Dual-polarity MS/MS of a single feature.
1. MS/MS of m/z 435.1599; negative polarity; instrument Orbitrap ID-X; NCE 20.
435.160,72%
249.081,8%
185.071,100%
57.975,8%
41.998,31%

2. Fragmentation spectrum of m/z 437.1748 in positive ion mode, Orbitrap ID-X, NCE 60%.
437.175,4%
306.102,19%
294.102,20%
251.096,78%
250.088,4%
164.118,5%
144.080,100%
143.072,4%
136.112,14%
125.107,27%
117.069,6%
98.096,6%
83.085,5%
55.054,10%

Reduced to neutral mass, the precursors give 436.1672 from 435.1599 as [M-H]-, 436.1675 from 437.1748 as [M+H]+.
formula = C22H24N6O2S
fragments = from the [M-H]- precursor, 249.081 C11H13N4OS-; 41.998 CNO-
smiles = O=c1cc(C(=O)NCCc2c[nH]c3ccccc23)n2nc(N3CCCC(C)C3)sc2n1
